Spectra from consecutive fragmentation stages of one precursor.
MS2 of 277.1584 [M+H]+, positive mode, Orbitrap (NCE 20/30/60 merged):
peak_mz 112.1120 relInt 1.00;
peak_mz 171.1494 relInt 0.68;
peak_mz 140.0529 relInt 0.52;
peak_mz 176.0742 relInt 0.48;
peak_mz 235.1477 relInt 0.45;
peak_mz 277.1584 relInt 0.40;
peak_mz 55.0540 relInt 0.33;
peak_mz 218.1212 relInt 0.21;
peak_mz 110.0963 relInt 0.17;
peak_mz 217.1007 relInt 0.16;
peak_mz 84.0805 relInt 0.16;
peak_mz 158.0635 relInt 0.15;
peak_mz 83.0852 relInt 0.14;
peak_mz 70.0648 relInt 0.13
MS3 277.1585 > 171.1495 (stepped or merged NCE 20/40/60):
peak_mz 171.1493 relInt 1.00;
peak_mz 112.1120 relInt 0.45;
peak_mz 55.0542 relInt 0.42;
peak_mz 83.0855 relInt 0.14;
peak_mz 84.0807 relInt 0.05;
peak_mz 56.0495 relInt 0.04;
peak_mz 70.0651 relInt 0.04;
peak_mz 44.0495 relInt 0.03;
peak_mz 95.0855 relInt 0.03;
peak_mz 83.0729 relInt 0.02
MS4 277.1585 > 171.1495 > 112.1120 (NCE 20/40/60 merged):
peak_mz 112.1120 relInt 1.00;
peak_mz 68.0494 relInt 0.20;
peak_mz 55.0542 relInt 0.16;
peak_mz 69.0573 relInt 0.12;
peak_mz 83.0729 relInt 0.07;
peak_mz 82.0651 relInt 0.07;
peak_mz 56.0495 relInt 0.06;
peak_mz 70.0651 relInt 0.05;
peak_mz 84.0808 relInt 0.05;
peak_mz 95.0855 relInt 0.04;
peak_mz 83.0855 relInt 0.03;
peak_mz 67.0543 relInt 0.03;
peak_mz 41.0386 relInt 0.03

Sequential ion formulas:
C12H25N2O3S+ -(C3H6O2S)-> C9H19N2O+ -(C2H5NO)-> C7H14N+
Question: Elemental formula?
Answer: C12H24N2O3S
Question: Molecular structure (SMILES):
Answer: CCC1CN(S(=O)(=O)C(C)C)CCC1NC(C)=O
